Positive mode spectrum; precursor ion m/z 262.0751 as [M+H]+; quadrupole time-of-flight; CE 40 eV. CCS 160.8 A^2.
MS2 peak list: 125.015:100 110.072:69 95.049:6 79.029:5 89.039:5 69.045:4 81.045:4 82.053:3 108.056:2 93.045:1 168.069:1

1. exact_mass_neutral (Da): 261.0669
2. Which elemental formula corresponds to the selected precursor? C13H13ClN3O+
3. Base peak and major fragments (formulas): 125.015 C7H6Cl+; 110.072 C5H8N3+; 79.029 C4H3N2+
4. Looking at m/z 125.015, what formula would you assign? C7H6Cl+
5. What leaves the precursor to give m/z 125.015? C6H7N3O
6. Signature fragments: 125.015 = chlorobenzyl
7. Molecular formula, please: C13H12ClN3O
8. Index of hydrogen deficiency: 9
9. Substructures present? amide; benzene ring; aryl chloride
10. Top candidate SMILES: n1ccnc(N(C)C(=O)Cc2cccc(Cl)c2)c1
11. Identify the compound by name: 2-(3-chlorophenyl)-N-methyl-N-(pyrazin-2-yl)acetamide
